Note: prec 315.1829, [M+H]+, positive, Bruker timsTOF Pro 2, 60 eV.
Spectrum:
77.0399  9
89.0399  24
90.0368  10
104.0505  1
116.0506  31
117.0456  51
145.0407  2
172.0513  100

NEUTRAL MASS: 314.1743
FORMULA: C17H22N4O2
RDBE: 9
SMILES: CC(O)CC1CCCCN1C(=O)c1cnn(-c2ccccc2)n1
